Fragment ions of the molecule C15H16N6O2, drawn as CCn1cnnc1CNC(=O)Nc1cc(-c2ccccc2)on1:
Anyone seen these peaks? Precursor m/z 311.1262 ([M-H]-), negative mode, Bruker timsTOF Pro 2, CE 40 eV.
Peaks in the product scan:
(102.0351, 146),(144.0452, 1000),(158.0481, 166),(159.0562, 851),(201.0548, 51)
Ion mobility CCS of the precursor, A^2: 179.0
